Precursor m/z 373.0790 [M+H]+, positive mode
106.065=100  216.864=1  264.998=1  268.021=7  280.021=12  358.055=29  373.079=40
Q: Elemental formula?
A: C17H16N4O2S2
Q: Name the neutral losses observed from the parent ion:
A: CH3 (a methyl radical) to 358.055
Q: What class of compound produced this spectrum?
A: Organoheterocyclic compounds / Thienopyrroles
Q: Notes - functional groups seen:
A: aniline nitrogen, benzene ring, thiophene
Q: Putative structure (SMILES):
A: Cn1c2cc([S+](C)[O-])sc2c2cnn(Cc3cccc(N)c3)c(=O)c21
Q: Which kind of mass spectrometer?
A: Orbitrap ID-X
Q: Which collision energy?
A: NCE 20%
